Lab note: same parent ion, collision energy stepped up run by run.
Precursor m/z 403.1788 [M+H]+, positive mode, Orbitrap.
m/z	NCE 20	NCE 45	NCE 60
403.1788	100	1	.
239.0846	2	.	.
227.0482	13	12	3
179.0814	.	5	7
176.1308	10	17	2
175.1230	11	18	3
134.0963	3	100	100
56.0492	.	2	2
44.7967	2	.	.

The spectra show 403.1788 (C20H27N4O3S+) as the strongest signal at low energy, with 134.0963 (C9H12N+) taking its place at high energy.
MS2 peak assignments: 227.0482 C9H11N2O3S+, 176.1308 C11H16N2+, 175.1230 C11H15N2+, 134.0963 C9H12N+
Molecular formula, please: C20H26N4O3S
Identity: 2-METHYL-8-{[4-(2-METHYLPHENYL)PIPERAZIN-1-YL]SULFONYL}-1H,2H,3H,4H,5H-PYRROLO[1,2-A][1,4]DIAZEPIN-1-ONE
Output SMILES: Cc1ccccc1N1CCN(S(=O)(=O)c2cc3n(c2)CCCN(C)C3=O)CC1
